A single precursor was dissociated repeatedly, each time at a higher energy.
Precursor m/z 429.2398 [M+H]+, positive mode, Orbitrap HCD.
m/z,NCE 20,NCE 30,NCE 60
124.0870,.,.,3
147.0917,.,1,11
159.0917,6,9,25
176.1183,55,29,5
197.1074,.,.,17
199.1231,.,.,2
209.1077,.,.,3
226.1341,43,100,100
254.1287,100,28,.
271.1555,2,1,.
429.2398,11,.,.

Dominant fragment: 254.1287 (C15H16N3O+) at low energy, 226.1341 (C14H16N3+) at high energy.
{"fragments": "254.1287 C15H16N3O+, 226.1341 C14H16N3+, 197.1074 C13H13N2+, 176.1183 C10H14N3+, 159.0917 C10H11N2+, 147.0917 C9H11N2+", "formula": "C25H28N6O", "smiles": "Cc1cc(C)nc(NC(Cc2ccccc2)C(=O)NCCc2nc3ccccc3n2C)n1"}
